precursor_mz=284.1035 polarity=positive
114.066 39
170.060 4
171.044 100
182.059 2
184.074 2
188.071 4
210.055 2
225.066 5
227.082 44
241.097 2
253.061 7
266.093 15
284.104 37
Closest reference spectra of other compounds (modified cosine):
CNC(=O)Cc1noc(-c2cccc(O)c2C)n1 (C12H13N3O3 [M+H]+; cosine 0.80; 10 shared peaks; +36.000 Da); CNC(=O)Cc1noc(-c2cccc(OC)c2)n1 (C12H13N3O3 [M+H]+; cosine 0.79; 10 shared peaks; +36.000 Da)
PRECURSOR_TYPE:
[M+H]+
Formulas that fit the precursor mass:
C15H13N3O3 (+1.9 ppm), C12H14FN3O4 (-2.2 ppm), C12H17ClF3NO (+4.1 ppm); 29 CHNOPSFCl formulas within 10 ppm
Formula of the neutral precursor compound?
C15H13N3O3
2D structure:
CNC(=O)Cc1noc(-c2cc3ccccc3cc2O)n1
MS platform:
Bruker timsTOF Pro 2
Which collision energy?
20 eV
CCS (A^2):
162.7
